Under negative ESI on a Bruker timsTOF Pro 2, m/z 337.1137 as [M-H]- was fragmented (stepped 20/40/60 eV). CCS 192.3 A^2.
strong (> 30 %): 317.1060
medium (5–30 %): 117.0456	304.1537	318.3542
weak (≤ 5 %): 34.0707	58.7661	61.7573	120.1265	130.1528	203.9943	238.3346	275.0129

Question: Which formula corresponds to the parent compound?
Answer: C15H19FN4O2S
Question: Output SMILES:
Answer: CNS(=O)(=O)c1ccc(N2CCCC(c3ccn[nH]3)C2)c(F)c1
